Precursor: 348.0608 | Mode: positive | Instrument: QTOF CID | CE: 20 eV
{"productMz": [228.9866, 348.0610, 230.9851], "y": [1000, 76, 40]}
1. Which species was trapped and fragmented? [M+H]+
2. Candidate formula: C14H19BrFNO3
3. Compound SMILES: FC1CC(CO)N(Cc2ccc(OC)c(OC)c2Br)C1
